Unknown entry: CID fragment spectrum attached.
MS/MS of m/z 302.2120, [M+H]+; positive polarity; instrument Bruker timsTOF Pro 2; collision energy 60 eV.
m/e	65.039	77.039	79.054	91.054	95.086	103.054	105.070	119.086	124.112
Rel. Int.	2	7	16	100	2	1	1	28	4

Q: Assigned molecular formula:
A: C19H27NO2
Q: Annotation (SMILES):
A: c1cccc(C(C)(C)CC(=O)N2CCC(O)C23CCCC3)c1
Q: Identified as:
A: 1-{4-hydroxy-1-azaspiro[4.4]nonan-1-yl}-3-methyl-3-phenylbutan-1-one
